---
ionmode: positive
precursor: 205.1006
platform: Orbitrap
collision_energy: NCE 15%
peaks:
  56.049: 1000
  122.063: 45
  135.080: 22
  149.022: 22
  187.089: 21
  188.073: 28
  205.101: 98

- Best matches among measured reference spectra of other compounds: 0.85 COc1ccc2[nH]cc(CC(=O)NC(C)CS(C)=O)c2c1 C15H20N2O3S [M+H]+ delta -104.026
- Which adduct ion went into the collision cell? [M+H-H2O]+
- Assigned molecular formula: C8H18N2O3S
- What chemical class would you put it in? Organic acids and derivatives > Carboxylic acids and derivatives > Amino acids, peptides, and analogues
- Output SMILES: CCCCS(=N)(=O)CCC(N)C(=O)O
